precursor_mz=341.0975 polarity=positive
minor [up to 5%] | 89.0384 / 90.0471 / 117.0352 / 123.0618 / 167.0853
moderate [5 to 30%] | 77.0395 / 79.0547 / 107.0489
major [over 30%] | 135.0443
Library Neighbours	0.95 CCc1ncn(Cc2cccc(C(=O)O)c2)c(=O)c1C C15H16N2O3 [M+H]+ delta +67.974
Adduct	[M+NH4]+
Neutral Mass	323.0628
Formula	C15H14FNO4S
Fragments	135.0443 C8H7O2+, 107.0489 C7H7O+, 79.0547 C6H7+
Groups	carboxylic acid; sulfonamide; benzene ring; aryl fluoride
Smiles	Cc1cccc(F)c1S(=O)(=O)NCc1cccc(C(=O)O)c1
Instrument	Bruker timsTOF Pro 2
Collision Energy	20/40/60 eV combined
